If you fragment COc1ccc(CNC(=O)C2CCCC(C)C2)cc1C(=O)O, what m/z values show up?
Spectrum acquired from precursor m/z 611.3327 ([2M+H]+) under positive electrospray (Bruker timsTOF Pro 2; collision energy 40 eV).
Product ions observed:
dominant: 165.056 288.161 306.171
intermediate: 135.045
minor: 97.102 125.098 153.055
